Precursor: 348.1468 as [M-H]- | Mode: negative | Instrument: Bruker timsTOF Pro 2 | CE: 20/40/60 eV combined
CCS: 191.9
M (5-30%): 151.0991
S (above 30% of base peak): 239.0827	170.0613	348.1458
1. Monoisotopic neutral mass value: 349.1539
2. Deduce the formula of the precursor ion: C19H18N5O2-
3. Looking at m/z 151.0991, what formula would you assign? C7H11N4-
4. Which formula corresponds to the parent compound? C19H19N5O2
5. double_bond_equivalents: 13
6. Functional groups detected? amide, benzene ring, pyridine
7. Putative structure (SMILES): CCc1nnc2n1CCN(C(=O)c1ccc(-c3ccccc3)[nH]c1=O)C2
